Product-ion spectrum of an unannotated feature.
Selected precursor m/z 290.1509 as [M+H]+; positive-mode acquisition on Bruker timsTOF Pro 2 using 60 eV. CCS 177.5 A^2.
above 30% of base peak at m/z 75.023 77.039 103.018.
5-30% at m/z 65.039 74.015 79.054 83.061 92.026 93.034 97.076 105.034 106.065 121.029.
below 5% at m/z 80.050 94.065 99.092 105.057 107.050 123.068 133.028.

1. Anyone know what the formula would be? C15H19N3O3
2. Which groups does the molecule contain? amide, benzene ring
3. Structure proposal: CCCCc1noc(COc2ccc(C(=O)NC)cc2)n1
